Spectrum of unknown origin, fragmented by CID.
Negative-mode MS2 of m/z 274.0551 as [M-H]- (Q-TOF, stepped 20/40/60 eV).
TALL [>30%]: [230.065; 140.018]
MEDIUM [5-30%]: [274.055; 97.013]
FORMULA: C14H13NO3S
SMILES: Cc1cscc1C(=O)NCc1ccc(C(=O)O)cc1
